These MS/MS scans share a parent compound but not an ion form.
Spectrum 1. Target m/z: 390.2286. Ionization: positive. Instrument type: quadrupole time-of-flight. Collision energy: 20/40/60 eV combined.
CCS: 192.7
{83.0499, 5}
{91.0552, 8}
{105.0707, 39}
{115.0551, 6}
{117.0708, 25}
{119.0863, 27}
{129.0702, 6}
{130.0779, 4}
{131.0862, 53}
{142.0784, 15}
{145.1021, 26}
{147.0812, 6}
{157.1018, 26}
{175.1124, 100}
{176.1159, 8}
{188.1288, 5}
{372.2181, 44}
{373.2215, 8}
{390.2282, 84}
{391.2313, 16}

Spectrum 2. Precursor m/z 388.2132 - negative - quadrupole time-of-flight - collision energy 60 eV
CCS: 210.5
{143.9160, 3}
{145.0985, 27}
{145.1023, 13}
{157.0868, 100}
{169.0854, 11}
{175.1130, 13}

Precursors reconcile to 389.2213 from 390.2286 as [M+H]+, 389.2205 from 388.2132 as [M-H]-.
- From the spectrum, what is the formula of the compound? C22H31NO5
- Formula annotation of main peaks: from the [M-H]- precursor, 175.1130 C12H15O-, 169.0854 C9H13O3-, 157.0868 C8H13O3-, 145.1023 C11H13-
- What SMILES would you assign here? C1CC(C(=O)NCC(CC2CCOCC2)C(=O)O)(c2ccccc2C)CCO1
